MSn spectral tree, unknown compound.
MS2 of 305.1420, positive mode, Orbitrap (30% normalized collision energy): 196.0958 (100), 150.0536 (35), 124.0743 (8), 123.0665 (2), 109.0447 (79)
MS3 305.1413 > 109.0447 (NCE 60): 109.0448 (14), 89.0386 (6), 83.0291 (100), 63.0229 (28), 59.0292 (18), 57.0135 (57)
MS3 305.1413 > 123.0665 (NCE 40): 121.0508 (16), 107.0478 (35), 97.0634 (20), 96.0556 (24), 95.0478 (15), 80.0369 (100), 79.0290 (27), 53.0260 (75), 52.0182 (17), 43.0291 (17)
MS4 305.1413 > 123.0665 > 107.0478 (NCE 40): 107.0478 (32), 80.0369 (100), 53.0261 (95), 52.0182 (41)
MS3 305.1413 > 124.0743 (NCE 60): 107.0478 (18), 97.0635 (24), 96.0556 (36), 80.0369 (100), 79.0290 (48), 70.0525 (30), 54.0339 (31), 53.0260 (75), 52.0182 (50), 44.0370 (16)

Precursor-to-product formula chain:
C15H18FN4O2+ -(C8H12N4O2)-> C7H6F+
C15H18FN4O2+ -(C10H11FO2)-> C5H7N4+ -(H2N)-> C5H5N3+
C15H18FN4O2+ -(C10H10FO2)-> C5H8N4+
adduct: [M+H]+
formula: C15H17FN4O2
name: Flupirtine
smiles: C(C)OC(=O)Nc1ccc(NCc2ccc(F)cc2)nc1N
